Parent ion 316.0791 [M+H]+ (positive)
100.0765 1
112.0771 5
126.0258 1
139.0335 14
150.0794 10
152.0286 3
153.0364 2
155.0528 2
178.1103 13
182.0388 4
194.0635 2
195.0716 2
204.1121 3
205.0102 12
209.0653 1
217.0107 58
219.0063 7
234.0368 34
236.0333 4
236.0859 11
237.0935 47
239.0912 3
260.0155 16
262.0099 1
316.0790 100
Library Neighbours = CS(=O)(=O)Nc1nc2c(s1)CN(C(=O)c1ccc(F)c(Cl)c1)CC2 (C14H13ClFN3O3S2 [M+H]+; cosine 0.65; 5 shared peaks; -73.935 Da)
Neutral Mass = 315.0711
Formula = C12H17N3O3S2
Fragments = 237.0935 C11H15N3OS+, 234.0368 C7H12N3O2S2+, 217.0107 C7H9N2O2S2+
Smiles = CS(=O)(=O)Nc1nc2c(s1)CN(C(=O)CC1CC1)CC2
Name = N-[5-(2-cyclopropylacetyl)-4H,5H,6H,7H-[1,3]thiazolo[5,4-c]pyridin-2-yl]methanesulfonamide
Instrument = Bruker timsTOF Pro 2
Collision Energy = 20 eV
Ccs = 176.6
